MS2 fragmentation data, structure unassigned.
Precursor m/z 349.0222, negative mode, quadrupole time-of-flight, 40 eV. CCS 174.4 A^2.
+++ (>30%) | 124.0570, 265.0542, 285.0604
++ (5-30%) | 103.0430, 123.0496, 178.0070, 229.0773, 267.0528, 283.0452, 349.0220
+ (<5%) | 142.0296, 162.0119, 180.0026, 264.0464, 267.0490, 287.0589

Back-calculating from [M-H]-, 349.0222 + 1.0073 yields a neutral mass of 350.0295 Da.
Got 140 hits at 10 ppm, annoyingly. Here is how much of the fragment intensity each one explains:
C16H12ClFN2O2S +0.8 ppm, 99%
C15H12FN2O3PS +1.3 ppm, 99%
C12H13F2N2O4PS -2.0 ppm, 99%
C13H13ClF2N2O3S -2.5 ppm, 99%
Equally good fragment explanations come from C16H12ClFN2O2S and C15H12FN2O3PS. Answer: C16H12ClFN2O2S, with +0.8 ppm error and RDBE 11.
Key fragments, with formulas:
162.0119 C9H5ClN-, loss of C7H6FNO2S
124.0570 C7H7FN-, loss of C9H4ClNO2S
103.0430 C7H5N-, loss of C9H6ClFNO2S
Assign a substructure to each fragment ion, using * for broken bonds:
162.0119 *c1ccc(Cl)c2ncccc12
124.0570 *Nc1ccc(C)cc1F
103.0430 *Nc1ccc(C)cc1*
In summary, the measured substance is c12cccnc1c(Cl)ccc2S(=O)(=O)Nc1ccc(C)cc1F, of composition C16H12ClFN2O2S.
